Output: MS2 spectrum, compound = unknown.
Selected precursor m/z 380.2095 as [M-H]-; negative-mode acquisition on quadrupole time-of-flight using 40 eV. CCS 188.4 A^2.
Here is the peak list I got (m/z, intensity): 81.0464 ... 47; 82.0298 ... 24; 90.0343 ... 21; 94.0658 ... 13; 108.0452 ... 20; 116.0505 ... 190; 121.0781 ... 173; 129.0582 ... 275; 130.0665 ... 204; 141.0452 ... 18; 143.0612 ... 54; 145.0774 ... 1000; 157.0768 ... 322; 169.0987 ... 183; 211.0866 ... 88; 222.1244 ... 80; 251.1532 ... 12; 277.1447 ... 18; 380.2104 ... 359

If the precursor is [M-H]-, then M = 380.2095 + 1.0073 = 381.2168 Da.
Searched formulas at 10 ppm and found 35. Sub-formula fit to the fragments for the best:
C21H27N5O2 +0.8 ppm, 100%
C18H28FN5O3 -2.2 ppm, 96%
C16H28ClN9 +3.0 ppm, 96%
C19H32N3O3P -3.5 ppm, 97%
C21H27N5O2 was retained as the molecular formula: +0.8 ppm, RDBE 11, best fragment agreement.
Key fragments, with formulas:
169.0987 C8H13N2O2-, loss of C13H13N3
157.0768 C10H9N2-, loss of C11H17N3O2
145.0774 C9H9N2-, loss of C12H17N3O2
130.0665 C9H8N-, loss of C12H18N4O2
129.0582 C9H7N-, loss of C12H19N4O2
121.0781 C7H9N2-, loss of C14H17N3O2
116.0505 C8H6N-, loss of C13H20N4O2
Structure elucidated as c1nn(C)cc1C1C(CNCc2cccc3cc[nH]c23)CC(=O)N1CCOC; its formula is C21H27N5O2.
